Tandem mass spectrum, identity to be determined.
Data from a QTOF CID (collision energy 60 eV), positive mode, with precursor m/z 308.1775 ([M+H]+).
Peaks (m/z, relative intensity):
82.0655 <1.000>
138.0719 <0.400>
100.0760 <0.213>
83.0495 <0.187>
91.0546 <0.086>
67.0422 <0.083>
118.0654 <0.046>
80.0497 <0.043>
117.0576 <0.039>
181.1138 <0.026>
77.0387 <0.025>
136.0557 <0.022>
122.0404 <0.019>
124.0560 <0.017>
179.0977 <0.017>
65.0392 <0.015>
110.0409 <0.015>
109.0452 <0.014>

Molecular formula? C16H22FN3O2
Compound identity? 3-amino-3-[4-(2-fluorophenyl)piperazine-1-carbonyl]cyclopentan-1-ol
Which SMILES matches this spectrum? c1(N2CCN(C(=O)C3(N)CCC(O)C3)CC2)ccccc1F
